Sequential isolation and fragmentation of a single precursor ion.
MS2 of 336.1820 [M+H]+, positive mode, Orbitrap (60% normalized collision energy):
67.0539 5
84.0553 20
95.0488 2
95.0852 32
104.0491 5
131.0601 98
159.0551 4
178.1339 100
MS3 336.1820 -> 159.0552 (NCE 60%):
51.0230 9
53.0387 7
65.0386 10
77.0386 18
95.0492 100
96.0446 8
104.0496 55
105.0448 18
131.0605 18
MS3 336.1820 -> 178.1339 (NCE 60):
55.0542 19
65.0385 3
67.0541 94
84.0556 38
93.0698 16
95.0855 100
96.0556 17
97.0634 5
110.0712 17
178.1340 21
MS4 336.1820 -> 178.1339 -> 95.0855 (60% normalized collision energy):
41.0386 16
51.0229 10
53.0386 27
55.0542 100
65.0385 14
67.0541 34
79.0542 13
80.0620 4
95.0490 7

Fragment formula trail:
C19H22N5O+ -(C10H15N3)-> C9H7N2O+
C19H22N5O+ -(C9H6N2O)-> C10H16N3+ -(C3H5N3)-> C7H11+
1. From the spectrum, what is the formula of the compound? C19H21N5O
2. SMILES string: O=C(Cc1[nH]nc2ccccc12)Nc1cc(C2CC3CCC2C3)[nH]n1
